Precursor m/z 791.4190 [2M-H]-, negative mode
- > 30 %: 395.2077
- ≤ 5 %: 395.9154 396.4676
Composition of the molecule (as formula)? C20H27F3N4O. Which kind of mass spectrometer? Bruker timsTOF Pro 2. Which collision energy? 40 eV. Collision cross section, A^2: 271.1.
